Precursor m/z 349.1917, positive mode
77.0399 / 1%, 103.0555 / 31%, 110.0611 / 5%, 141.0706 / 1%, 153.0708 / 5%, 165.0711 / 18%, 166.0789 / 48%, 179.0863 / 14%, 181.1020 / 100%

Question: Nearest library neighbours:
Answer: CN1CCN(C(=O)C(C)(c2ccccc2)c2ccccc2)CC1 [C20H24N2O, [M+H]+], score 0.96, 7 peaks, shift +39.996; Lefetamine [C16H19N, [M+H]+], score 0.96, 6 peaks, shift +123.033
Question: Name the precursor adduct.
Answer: [M+H]+
Question: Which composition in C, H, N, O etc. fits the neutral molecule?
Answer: C22H24N2O2
Question: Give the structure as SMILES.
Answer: Cc1noc(C)c1CCC(=O)NC(C)(c1ccccc1)c1ccccc1
Question: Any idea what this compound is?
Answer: 3-(3,5-dimethyl-1,2-oxazol-4-yl)-N-(1,1-diphenylethyl)propanamide
Question: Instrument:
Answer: Bruker timsTOF Pro 2
Question: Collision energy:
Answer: 40 eV
Question: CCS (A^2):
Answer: 183.4
